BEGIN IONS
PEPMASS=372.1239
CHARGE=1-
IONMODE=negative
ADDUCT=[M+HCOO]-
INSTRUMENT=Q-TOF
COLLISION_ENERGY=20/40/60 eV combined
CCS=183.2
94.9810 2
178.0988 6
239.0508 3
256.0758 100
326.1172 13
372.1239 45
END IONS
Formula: C14H21N3O4S. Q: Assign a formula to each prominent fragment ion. 326.1172 C14H20N3O4S-, 256.0758 C10H14N3O3S-, 178.0988 C9H12N3O-. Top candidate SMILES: CN(c1cccc(CNC(=O)NC2CC(O)C2)c1)S(C)(=O)=O.
